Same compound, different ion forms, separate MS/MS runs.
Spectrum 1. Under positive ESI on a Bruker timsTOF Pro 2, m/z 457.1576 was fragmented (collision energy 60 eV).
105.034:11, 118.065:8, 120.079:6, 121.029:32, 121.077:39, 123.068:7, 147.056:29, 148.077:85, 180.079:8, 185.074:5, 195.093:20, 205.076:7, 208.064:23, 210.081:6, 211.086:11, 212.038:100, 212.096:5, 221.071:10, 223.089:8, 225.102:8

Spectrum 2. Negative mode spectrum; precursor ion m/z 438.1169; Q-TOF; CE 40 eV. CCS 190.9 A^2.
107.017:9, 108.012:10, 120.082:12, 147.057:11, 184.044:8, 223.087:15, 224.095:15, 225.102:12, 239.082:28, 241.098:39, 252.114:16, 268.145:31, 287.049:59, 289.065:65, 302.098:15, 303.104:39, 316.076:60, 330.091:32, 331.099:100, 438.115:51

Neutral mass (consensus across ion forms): 439.1238 from 457.1576 as [M+NH4]+, 439.1242 from 438.1169 as [M-H]-
1. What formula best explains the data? C19H25N3O5S2
2. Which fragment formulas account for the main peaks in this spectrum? from the [M-H]- precursor, 330.091 C16H16N3O3S-, 316.076 C15H14N3O3S-, 289.065 C14H13N2O3S-, 287.049 C14H11N2O3S-, 223.087 C14H11N2O-
3. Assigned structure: CCCS(=O)(=O)Nc1cccc(NC(=O)c2ccc(S(=O)(=O)NCC)cc2)c1C
